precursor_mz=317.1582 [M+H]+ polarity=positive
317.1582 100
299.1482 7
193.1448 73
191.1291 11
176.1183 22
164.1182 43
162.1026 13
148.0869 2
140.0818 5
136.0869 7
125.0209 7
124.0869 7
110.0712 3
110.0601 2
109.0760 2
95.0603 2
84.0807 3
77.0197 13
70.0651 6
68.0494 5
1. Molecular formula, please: C14H19F3N4O
2. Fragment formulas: 193.1448 C10H17N4+, 176.1183 C10H14N3+, 164.1182 C9H14N3+
3. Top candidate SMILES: O=C(CCC(F)(F)F)N1CCCC(c2n[nH]c(C3CC3)n2)C1
4. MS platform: Orbitrap ID-X, MSn scans merged into one pseudo-MS2
5. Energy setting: merged NCE 20/40/45/60
